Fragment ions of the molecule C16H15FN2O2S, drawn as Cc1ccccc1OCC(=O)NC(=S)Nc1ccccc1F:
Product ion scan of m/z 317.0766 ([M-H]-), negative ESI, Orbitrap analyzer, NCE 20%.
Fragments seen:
strong (>30%): 164.071
medium (5-30%): 209.018 135.036 107.050 106.066
weak (<5%): 258.093 189.011
